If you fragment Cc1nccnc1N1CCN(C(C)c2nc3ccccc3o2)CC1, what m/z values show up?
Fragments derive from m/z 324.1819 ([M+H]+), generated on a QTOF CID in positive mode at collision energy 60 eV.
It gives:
162.103	100	C9H12N3+
136.087	80	C7H10N3+
93.045	49	C5H5N2+
134.072	44	C7H8N3+
147.079	21
109.076	19	C6H9N2+
120.058	17	C6H6N3+
146.072	15	C8H8N3+
